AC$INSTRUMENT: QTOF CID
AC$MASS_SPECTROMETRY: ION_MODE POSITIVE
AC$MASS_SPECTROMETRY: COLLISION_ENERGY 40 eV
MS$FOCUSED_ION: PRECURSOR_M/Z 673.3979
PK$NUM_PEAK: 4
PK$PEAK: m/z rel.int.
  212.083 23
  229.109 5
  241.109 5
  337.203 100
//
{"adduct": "[2M+H]+", "neutral_mass": "336.1950", "formula": "C20H24N4O", "smiles": "Cc1ccc(Nc2cccc(C(=O)N3CCC3C3CCCC3)c2)nn1"}
